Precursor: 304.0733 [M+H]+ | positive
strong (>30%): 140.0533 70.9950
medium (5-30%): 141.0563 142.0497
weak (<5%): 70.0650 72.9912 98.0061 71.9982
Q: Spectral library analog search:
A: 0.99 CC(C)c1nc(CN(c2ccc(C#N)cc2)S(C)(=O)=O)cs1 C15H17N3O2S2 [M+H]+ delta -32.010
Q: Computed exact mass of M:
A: 303.0653
Q: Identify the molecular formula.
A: C12H12F3N3OS
Q: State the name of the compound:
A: 2-{[2-(propan-2-yl)-1,3-thiazol-4-yl]methyl}-6-(trifluoromethyl)-2,3-dihydropyridazin-3-one
Q: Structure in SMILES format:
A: c1sc(C(C)C)nc1Cn1nc(C(F)(F)F)ccc1=O
Q: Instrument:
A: Bruker timsTOF Pro 2
Q: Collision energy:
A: 40 eV
Q: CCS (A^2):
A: 161.8
